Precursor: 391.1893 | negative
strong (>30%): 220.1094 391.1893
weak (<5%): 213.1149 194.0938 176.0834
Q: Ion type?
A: [M-H]-
Q: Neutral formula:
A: C21H24N6O2
Q: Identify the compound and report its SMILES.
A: CC1Cc2c(C(=O)N3CCn4c(Cc5ccccc5)nnc4C3)n[nH]c2C(C)O1
Q: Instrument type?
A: Orbitrap ID-X
Q: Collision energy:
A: 20% (normalized)
